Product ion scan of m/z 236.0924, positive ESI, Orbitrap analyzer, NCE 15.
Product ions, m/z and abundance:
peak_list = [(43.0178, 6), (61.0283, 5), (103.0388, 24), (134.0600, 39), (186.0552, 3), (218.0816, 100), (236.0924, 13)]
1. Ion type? [M+H]+
2. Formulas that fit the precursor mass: C9H14FNO5 (-2.0 ppm), C12H13NO4 (+2.8 ppm), C13H9N5 (-2.9 ppm), C10H15F2NOS (+3.8 ppm)
3. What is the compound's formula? C12H13NO4
4. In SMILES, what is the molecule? COC(=O)CC1CC(c2ccc(O)cc2)=NO1
5. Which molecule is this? 3-(4-HYDROXYPHENYL)-4,5-DIHYDRO-5-ISOXAZOLE-ACETIC ACID METHYL ESTER
